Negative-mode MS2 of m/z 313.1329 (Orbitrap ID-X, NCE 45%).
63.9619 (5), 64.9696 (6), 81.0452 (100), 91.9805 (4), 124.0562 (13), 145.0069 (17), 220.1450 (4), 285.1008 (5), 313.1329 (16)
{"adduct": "[M-H]-", "neutral_mass": "314.1413", "formula": "C13H22N4O3S", "fragments": "285.1008 C11H17N4O3S-, 145.0069 C4H5N2O2S-, 81.0452 C4H5N2-, 64.9696 HO2S-, 63.9619 O2S-", "groups": "tertiary amine; sulfonamide; morpholine; pyrazole", "smiles": "Cn1cc(S(=O)(=O)NCC2(N3CCOCC3)CCC2)cn1"}
